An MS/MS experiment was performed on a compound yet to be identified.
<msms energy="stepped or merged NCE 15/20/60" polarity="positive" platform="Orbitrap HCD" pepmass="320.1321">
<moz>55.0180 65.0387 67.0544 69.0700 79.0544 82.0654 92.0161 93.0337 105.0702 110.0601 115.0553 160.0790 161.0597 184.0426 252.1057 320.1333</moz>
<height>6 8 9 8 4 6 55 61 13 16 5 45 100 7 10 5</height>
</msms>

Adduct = [M+H]+
Formula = C17H21NO3S
Rdbe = 8
Groups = amide; alcohol; furan; thiophene
Smiles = CC(O)c1ccc(C2(CNC(=O)c3ccco3)CCCC2)s1
